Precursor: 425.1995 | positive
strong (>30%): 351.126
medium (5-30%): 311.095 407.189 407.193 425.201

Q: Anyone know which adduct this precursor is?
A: [M+H]+
Q: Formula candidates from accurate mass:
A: C25H29ClN2O2 (+1.1 ppm), C19H33FO7S (-2.1 ppm), C21H22F2N8 (-3.1 ppm); 68 CHNOPSFCl formulas within 5 ppm
Q: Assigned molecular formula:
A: C25H29ClN2O2
Q: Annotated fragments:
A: 407.189 C25H28ClN2O+; 351.126 C21H20ClN2O+; 311.095 C18H16ClN2O+
Q: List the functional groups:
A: methoxy; benzene ring; pyrazole; aryl chloride
Q: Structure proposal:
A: COc1ccccc1-n1nc(C2CC(C)(C)OC(C)(C)C2)cc1-c1ccc(Cl)cc1
Q: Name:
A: Cav 2.2 blocker 1
Q: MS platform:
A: Orbitrap ID-X
Q: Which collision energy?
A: NCE 30%
